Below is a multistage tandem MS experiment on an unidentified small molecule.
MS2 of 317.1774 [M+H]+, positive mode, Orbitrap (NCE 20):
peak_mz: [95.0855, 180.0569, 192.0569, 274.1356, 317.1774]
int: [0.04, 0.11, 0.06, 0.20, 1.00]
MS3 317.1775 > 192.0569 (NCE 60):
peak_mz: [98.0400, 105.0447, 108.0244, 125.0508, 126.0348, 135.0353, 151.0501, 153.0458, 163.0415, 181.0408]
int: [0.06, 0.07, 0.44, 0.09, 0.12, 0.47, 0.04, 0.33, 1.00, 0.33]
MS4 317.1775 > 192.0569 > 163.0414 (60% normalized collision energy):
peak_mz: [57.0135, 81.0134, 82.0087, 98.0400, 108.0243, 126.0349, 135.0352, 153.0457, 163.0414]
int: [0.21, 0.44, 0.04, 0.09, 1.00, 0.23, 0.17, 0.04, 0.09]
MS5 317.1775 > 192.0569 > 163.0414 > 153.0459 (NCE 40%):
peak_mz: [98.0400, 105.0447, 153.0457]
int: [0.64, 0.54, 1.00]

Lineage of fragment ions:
C17H22FN4O+ -(C8H15N)-> C9H7FN3O+
Which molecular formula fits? C17H21FN4O. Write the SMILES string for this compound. CN1CCC2(CCCN2C(=O)c2cc(F)cc3[nH]cnc23)CC1.
